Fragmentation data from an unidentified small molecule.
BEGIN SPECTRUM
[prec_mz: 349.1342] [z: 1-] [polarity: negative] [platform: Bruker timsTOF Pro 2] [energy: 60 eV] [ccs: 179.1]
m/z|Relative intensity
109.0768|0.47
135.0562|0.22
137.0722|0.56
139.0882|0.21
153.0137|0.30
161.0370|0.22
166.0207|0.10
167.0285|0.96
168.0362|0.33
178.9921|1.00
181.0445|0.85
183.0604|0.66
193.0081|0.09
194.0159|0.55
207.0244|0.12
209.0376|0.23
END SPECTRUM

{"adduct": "[M-H]-", "neutral_mass": "350.1413", "precursor_ion": "C16H21N4O3S-", "formula": "C16H22N4O3S", "rdbe": "8", "smiles": "CSc1nc(C)c(CCC(=O)OCCc2c(C)n[nH]c2C)c(=O)[nH]1"}
